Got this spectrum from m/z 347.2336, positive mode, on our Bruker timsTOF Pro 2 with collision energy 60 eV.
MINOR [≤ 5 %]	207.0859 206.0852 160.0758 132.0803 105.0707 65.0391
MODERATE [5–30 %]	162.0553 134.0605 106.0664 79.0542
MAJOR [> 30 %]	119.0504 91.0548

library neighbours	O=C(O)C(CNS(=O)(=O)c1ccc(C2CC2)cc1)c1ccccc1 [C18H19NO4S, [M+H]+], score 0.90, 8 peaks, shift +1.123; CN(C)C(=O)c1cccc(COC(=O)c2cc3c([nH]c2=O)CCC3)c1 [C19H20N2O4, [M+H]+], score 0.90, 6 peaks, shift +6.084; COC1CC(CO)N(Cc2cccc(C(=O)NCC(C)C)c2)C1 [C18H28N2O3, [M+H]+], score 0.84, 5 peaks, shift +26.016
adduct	[M+H]+
formula	C20H30N2O3
precursor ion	C20H31N2O3+
fragments	162.0553 C9H8NO2+; 119.0504 C8H7O+; 91.0548 C7H7+
diagnostic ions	91.0548 = benzyl/tropylium
name	3-{[2-(cycloheptyloxy)propanamido]methyl}-N,N-dimethylbenzamide
smiles	CC(OC1CCCCCC1)C(=O)NCc1cccc(C(=O)N(C)C)c1
